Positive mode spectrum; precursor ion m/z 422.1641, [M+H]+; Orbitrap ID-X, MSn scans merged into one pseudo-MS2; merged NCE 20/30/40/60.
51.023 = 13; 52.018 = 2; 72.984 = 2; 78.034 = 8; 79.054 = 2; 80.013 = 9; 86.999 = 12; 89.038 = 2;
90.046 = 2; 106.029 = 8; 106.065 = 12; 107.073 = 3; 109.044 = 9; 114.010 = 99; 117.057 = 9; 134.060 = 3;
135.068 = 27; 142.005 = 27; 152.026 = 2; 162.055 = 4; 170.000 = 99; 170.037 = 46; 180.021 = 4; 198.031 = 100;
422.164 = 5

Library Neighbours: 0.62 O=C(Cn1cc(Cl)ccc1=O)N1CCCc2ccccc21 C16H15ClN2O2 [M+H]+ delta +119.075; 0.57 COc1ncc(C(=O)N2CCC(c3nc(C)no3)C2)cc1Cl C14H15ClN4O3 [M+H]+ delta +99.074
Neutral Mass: 421.1568
Candidate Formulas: C21H25ClFN3O3 (-0.1 ppm), C30H19N3 (-2.6 ppm), C16H25ClF5N3O2 (+3.0 ppm), C15H25F5N3O3P (+3.5 ppm), C19H30ClFNO4P (-4.0 ppm); 79 CHNOPSFCl formulas within 5 ppm
Formula: C21H25ClFN3O3
Precursor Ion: C21H26ClFN3O3+
Rdbe: 10
Class: Phenol ethers / Aminophenyl ethers
Smiles: CCOc1cc(N)c(Cl)cc1C(=O)NCC1CN(Cc2ccc(F)cc2)CCO1
Name: Mosapride
